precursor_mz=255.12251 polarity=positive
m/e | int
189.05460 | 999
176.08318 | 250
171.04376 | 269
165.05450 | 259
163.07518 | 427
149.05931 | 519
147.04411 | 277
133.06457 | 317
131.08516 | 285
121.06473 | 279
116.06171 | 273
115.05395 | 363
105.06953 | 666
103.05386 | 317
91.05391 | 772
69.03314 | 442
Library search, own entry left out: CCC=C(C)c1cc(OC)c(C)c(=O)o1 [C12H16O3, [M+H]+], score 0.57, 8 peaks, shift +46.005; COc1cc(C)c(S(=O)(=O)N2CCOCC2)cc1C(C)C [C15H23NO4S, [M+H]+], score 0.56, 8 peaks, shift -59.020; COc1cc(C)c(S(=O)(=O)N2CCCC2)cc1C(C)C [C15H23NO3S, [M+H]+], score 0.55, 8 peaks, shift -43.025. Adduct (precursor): [M+H]+. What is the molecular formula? C13H18O5. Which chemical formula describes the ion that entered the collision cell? C13H19O5+. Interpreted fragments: 189.05460 C11H9O3+, 149.05931 C9H9O2+, 91.05391 C7H7+. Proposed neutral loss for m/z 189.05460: C2H10O2. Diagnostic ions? 121.06473 = methoxybenzyl, 91.05391 = benzyl/tropylium. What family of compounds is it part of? Organic oxygen compounds > Organooxygen compounds > Carbonyl compounds. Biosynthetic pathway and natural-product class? Polyketides > Phloroglucinols. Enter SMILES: CCCC(=O)c1c(OC)cc(O)c(CCO)c1O. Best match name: Phomalone. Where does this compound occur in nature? Leptosphaeria etheridgei. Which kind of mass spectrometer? Orbitrap ID-X. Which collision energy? NCE 60.
